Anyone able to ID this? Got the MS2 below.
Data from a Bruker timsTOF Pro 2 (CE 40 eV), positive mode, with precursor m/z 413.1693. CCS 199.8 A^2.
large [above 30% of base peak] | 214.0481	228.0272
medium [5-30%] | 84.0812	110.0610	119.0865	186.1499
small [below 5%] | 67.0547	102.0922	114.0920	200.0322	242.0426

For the [M+H]+ case the neutral comes to 413.1693 - 1.0073 = 412.1620 Da.
Mass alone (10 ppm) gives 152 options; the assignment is C20H23F3N2O4, error +2.5 ppm, RDBE 9.
Sub-formulas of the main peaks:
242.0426 C11H7F3NO2+, loss of C9H17NO2
228.0272 C10H5F3NO2+, loss of C10H19NO2
186.1499 C10H20NO2+, loss of C10H4F3NO2
114.0920 C6H12NO+, loss of C14H12F3NO3
84.0812 C5H10N+, loss of C15H14F3NO4; tetrahydropyridinium (piperidine type)
Rough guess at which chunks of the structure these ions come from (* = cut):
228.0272 *C(=O)c1cc2ccc(OC(F)(F)F)cc2[nH]1
186.1499 *N1CCC(OC2CCOCC2)CC1
114.0920 *C(=O)N1CCC(*)CC1
84.0812 *C1CCN(*)CC1
Formula C20H23F3N2O4 - structure O=C(c1cc2ccc(OC(F)(F)F)cc2[nH]1)N1CCC(OC2CCOCC2)CC1.
